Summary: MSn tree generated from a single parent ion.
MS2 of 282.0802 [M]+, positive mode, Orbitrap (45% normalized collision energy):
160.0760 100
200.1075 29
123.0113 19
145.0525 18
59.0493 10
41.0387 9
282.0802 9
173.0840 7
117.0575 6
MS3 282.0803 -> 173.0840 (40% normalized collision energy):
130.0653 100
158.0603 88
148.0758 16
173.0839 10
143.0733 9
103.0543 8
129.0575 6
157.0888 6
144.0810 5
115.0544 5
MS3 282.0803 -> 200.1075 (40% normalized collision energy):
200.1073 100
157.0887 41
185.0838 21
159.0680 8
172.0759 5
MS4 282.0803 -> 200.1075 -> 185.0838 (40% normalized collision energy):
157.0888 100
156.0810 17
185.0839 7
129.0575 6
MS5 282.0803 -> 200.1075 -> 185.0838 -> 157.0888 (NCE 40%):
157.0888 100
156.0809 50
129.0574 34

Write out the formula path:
C13H16NO4S+ -(C2H5O3S)-> C11H11NO+
C13H16NO4S+ -(H2O3S)-> C13H14NO+ -(CH3)-> C12H11NO+ -(CO)-> C11H11N+
1. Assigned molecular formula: C13H16NO4S+
2. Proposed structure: COc1ccc2c(ccc[n+]2CCCS(=O)(=O)O)c1
